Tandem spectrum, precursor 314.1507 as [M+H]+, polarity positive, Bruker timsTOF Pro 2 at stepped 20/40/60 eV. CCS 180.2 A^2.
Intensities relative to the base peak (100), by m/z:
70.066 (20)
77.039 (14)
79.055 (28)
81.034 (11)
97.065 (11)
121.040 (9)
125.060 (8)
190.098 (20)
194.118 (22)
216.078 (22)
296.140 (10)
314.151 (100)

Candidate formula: C17H19N3O3
Elucidated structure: N#Cc1ccc(OC2CCN(C(=O)C3CC4CCC3O4)C2)nc1
